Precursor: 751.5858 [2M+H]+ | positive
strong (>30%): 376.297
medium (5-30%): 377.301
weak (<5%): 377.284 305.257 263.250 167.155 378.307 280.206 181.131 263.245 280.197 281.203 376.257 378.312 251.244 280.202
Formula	C22H37N3O2
Fragments	376.297 C22H38N3O2+, 305.257 C19H33N2O+, 263.250 C17H31N2+, 167.155 C10H19N2+
Rdbe	6
Smiles	CC(=O)N1CC(C(=O)N2CC3(CCN(CC4CC(C)(C)C4)CC3)CC2C)C1
Instrument	Bruker timsTOF Pro 2
Collision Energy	60 eV
Ccs	277.2
